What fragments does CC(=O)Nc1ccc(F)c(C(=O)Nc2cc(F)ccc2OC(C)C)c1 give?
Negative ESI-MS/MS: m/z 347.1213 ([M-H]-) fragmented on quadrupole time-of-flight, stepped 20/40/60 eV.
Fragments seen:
large: 132.046 [C8H6NO-] / 152.016 [C7H3FNO2-] / 152.052 [C8H7FNO-] / 285.069 [C15H10FN2O3-] / 347.122 [C18H17F2N2O3-] | medium: 82.031 / 90.036 / 110.042 / 269.037 [C14H6FN2O3-] / 304.067 [C15H10F2N2O3-] | small: 136.021 [C7H3FNO-] / 243.057 [C13H8FN2O2-] / 284.060
